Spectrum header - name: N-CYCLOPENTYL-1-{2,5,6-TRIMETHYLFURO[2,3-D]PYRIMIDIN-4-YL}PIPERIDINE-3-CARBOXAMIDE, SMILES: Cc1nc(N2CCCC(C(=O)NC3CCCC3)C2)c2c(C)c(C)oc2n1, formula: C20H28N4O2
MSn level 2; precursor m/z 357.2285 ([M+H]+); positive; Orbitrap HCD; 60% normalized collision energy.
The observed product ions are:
strong (>30%): 179.081 112.075 244.144 67.054 94.065 271.155 272.139 216.113
